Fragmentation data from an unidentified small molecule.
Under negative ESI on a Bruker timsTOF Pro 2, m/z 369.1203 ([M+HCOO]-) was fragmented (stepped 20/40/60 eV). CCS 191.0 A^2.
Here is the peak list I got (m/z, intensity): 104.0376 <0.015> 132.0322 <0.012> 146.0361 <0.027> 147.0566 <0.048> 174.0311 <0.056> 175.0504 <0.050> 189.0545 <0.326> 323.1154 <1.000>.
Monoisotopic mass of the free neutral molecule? 324.1222
State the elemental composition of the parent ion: C18H17N4O5-
Can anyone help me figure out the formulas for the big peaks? 323.1154 C17H15N4O3-; 175.0504 C9H7N2O2-; 174.0311 C8H4N3O2-; 147.0566 C8H7N2O-
Which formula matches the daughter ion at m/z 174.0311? C8H4N3O2-
Neutral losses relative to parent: CH2O2 (formic acid from the adduct) to 323.1154
Neutral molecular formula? C17H16N4O3
Sum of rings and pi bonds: 12
List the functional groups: amide; benzene ring; furan; pyrazole
Propose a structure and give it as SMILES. c1cocc1-c1nn(C)cc1C(=O)NCc1ccc(C(N)=O)cc1
